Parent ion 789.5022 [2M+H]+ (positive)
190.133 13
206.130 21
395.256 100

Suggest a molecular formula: C22H30N6O
Proposed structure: Cn1cc(NC(=O)N2C3C=C(c4ccnn4C)CC2CC3)c(C2CCCCC2)n1
Which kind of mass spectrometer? Bruker timsTOF Pro 2
Which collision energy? stepped 20/40/60 eV
CCS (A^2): 282.0
